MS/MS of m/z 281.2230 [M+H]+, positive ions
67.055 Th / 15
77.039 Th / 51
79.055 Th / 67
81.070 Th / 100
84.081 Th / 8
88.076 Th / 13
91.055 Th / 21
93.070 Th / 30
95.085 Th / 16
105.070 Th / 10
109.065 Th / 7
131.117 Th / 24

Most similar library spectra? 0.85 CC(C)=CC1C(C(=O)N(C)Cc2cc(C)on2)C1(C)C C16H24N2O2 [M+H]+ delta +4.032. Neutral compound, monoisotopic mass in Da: 280.2151. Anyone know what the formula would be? C16H28N2O2. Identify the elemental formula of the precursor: C16H29N2O2+. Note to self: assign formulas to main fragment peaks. 131.117 C6H15N2O+, 95.085 C7H11+, 93.070 C7H9+, 91.055 C7H7+, 81.070 C6H9+, 79.055 C6H7+, 77.039 C6H5+, 67.055 C5H7+. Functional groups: amide, alcohol, tertiary amine, piperazine. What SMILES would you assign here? CC(C)=CC1C(C(=O)N2CCN(CCO)CC2)C1(C)C. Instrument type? Bruker timsTOF Pro 2. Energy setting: 60 eV. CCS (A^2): 179.8.
